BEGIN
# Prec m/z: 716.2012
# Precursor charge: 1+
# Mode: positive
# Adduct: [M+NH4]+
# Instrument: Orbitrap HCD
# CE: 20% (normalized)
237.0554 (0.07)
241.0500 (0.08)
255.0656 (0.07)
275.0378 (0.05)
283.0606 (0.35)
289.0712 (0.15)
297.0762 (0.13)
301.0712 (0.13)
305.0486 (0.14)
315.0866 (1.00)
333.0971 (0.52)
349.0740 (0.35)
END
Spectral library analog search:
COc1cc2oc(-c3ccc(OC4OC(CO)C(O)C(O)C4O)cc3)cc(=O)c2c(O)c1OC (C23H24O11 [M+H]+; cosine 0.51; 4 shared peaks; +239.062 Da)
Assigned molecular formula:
C34H34O14S
Formula, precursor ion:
C34H38NO14S+
Anyone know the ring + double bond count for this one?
18
What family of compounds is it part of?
Naphthopyrans / Naphthopyranones
Structural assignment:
COC(=O)CC1CC2(SC34CC(CC(=O)OC)OC(C)C3(O)C(=O)c3c(O)cccc3C4=O)C(=O)c3cccc(O)c3C(=O)C2(O)C(C)O1
What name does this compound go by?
(-)-BE-52440A
